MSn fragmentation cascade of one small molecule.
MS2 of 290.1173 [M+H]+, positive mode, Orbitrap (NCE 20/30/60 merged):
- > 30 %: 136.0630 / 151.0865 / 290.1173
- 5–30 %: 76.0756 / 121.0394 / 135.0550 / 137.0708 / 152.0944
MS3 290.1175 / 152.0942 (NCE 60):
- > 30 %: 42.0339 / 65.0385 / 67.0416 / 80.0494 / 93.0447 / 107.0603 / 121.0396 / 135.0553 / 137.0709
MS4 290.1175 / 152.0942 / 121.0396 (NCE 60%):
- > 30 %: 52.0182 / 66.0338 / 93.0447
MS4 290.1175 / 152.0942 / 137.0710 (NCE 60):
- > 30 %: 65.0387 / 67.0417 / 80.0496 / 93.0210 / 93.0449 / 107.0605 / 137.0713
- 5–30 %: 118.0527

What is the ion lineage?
C11H20N3O4S+, minus C3H8NO3S gives C8H12N2O+, minus C2H7 gives C6H5N2O+
C11H20N3O4S+, minus C3H8NO3S gives C8H12N2O+, minus CH3 gives C7H9N2O+
FORMULA: C11H19N3O4S
SMILES: CCNS(=O)(=O)c1cc(OC)ncc1NCCOC
NAME: N-ethyl-2-methoxy-5-[(2-methoxyethyl)amino]pyridine-4-sulfonamide
